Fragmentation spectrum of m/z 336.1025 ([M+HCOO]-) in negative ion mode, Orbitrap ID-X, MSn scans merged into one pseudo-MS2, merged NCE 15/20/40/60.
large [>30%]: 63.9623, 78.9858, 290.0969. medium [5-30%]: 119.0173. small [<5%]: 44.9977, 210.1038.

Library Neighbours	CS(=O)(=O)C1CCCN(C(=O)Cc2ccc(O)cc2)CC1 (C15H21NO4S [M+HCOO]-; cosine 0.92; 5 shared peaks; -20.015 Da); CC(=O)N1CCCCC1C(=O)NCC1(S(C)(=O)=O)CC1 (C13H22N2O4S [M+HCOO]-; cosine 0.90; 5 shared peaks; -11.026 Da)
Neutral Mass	291.1041
Candidate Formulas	C14H17N3O2S (+0.5 ppm), C10H20ClF2NO4 (-2.0 ppm), C11H18FN3O3S (-3.4 ppm), C8H20Cl2FN5O (+4.8 ppm), C9H17F4N3OS (+5.0 ppm); 18 CHNOPSFCl formulas within 5 ppm
Formula	C14H17N3O2S
Rdbe	8
Groups	sulfone, benzene ring, pyrimidine
Smiles	Cc1ccc2ncnc(NCC3(S(C)(=O)=O)CC3)c2c1
